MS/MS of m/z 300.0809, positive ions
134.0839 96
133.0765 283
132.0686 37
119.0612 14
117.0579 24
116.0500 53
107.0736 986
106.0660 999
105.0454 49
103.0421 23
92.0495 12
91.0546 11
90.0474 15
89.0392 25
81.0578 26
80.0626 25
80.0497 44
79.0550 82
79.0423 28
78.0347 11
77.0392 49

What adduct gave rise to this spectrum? [M+H]+
Exact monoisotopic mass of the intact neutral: 299.0728
Molecular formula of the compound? C15H13N3O2S
Write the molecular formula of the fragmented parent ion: C15H14N3O2S+
Which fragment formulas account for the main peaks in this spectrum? 133.0765 C8H9N2+; 107.0736 C7H9N+; 106.0660 C7H8N+
Substructure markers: 77.0392 = phenyl
Structural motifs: aniline nitrogen, nitrile, sulfonamide, benzene ring
Annotated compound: 3-cyano-N-(2,3-dihydro-1H-indol-5-yl)benzene-1-sulfonamide
Annotation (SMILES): N#Cc1cccc(S(=O)(=O)Nc2ccc3c(c2)CCN3)c1
Which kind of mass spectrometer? Bruker timsTOF Pro 2
Which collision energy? 60 eV
CCS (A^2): 162.2
